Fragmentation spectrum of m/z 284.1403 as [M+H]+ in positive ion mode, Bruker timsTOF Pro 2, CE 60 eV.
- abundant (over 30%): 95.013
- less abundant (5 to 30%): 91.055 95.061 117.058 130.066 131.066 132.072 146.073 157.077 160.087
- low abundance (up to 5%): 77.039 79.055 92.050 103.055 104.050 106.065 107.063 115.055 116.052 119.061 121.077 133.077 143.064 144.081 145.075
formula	C16H17N3O2
smiles	Cn1nccc1C1=CC2CCC(C1)N2C(=O)c1ccco1
